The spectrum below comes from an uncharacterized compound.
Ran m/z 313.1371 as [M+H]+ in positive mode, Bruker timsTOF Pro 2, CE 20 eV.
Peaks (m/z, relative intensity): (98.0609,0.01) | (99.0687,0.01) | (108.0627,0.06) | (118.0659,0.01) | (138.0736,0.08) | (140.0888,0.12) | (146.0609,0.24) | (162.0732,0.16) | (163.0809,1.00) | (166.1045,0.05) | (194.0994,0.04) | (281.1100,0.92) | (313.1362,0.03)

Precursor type [M+H]+; M(neutral) = 313.1371 - 1.0073 = 312.1298 Da.
The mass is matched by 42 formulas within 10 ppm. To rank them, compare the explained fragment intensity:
C12H19F3N2O4 +0.4 ppm, 100%
C10H16N8O4 +1.2 ppm, 100%
C15H18F2N2O3 +4.1 ppm, 100%
C8H15F3N8O2 +9.0 ppm, 100%
Coverage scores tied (C15H18F2N2O3, C10H16N8O4); formula set to C15H18F2N2O3 (+4.1 ppm, RDBE 7).
What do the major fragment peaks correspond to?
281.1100 C14H15F2N2O2+, loss of methanol (CH4O)
194.0994 C8H14F2NO2+, loss of C7H5NO
166.1045 C7H14F2NO+, loss of C8H5NO2
163.0809 C7H11F2NO+, loss of C8H8NO2
162.0732 C7H10F2NO+, loss of C8H9NO2
146.0609 C6H9FNO2+, loss of C9H10FNO
140.0888 C5H12F2NO+, loss of C10H7NO2
138.0736 C5H10F2NO+, loss of C10H9NO2
108.0627 C4H8F2N+, loss of C11H11NO3
Here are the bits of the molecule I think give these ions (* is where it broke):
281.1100 *CCN(CC(F)F)C(=O)C(C)Oc1cccc(C#N)c1
194.0994 *C(C)C(=O)N(CCOC)CC(F)F
166.1045 *CCN(CC(F)F)C(=O)C(*)C
163.0809 *CCN(CC(F)F)C(=O)C(*)C
Spectrum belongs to 2-(3-cyanophenoxy)-N-(2,2-difluoroethyl)-N-(2-methoxyethyl)propanamide (C15H18F2N2O3); structure given as COCCN(CC(F)F)C(=O)C(C)Oc1cccc(C#N)c1.
